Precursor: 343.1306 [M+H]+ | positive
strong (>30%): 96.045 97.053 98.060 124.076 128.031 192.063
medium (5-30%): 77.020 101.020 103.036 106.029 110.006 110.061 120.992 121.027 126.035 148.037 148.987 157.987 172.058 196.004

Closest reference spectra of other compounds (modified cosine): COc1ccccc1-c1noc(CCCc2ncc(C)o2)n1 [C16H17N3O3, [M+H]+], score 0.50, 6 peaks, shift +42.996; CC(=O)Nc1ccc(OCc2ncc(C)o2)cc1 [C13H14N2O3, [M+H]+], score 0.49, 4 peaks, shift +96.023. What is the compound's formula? C13H21F3N2O3S. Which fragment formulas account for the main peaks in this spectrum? 192.063 C8H9F3NO+, 124.076 C7H10NO+, 98.060 C5H8NO+, 97.053 C5H7NO+, 96.045 C5H6NO+. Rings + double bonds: 3. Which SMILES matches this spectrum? CCN(CCNC(=O)C1CS(=O)(=O)CC1C(F)(F)F)C1CC1. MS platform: Bruker timsTOF Pro 2. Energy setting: 60 eV. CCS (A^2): 169.9.
